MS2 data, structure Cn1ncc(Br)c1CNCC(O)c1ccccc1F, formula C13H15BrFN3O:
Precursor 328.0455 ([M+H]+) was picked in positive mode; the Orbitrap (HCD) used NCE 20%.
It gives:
low abundance at m/z 122.060; 138.071.
less abundant at m/z 203.098; 230.109.
abundant at m/z 172.971.
